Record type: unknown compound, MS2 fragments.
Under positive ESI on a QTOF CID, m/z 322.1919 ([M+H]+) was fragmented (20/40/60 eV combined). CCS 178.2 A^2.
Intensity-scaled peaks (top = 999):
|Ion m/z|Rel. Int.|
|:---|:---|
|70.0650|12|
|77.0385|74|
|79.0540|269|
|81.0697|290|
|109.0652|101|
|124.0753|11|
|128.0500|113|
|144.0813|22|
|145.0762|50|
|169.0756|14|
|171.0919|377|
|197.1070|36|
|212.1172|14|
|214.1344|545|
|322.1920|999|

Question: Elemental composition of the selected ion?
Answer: C20H24N3O+
Question: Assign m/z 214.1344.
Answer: C13H16N3+
Question: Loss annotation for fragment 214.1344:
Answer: C7H8O
Question: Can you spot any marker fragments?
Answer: 77.0385 = phenyl
Question: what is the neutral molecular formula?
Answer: C20H23N3O
Question: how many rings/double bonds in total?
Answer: 11
Question: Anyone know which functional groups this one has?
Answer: amide; aniline nitrogen; benzene ring; pyridine; piperazine
Question: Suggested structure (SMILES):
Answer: O=C(C1CC12CCC2)N1CCN(c2ccc3ccccc3n2)CC1
